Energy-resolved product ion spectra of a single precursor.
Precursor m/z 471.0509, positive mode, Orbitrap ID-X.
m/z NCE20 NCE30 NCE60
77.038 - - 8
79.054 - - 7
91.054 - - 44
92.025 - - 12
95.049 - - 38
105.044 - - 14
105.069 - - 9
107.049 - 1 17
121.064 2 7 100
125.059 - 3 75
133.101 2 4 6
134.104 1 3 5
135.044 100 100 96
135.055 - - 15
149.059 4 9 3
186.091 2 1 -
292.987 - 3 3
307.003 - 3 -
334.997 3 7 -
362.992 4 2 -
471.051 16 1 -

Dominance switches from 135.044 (C8H7O2+) to 121.064 (C8H9O+) across the collision energy range.
Ion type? [M+H]+. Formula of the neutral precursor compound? C22H18N2O4S3. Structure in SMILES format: COc1cccc(C(=O)CSc2nsc(SCC(=O)c3cccc(OC)c3)c2C#N)c1.
